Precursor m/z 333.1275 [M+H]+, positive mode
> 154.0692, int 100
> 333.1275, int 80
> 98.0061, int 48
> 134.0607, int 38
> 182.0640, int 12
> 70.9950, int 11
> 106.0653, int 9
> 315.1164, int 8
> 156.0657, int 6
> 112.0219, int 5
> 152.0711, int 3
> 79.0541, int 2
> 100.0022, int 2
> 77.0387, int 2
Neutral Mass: 332.1195
Formula: C17H20N2O3S
Smiles: Cc1ccc(C(=O)O)cc1NC(=O)Cc1csc(C(C)(C)C)n1
Name: 3-[2-(2-tert-butyl-1,3-thiazol-4-yl)acetamido]-4-methylbenzoic acid
Instrument: Bruker timsTOF Pro 2
Collision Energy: stepped 20/40/60 eV
Ccs: 182.6
